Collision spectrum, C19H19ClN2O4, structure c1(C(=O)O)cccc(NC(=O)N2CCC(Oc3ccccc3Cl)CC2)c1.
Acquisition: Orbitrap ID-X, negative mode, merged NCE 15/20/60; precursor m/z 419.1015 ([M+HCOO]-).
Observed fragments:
S (>30%) at m/z 126.995 373.096.
M (5-30%) at m/z 92.050 245.093.
W (<5%) at m/z 162.019.
